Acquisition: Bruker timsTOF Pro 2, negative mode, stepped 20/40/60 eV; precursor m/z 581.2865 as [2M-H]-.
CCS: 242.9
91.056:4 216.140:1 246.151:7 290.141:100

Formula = C16H21NO4
Fragments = 290.141 C16H20NO4-, 246.151 C15H20NO2-, 91.056 C7H7-
Groups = carboxylic acid; amide; benzene ring
Smiles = O=C(Cc1ccc(C(=O)O)cc1)NCCC1CCCOC1
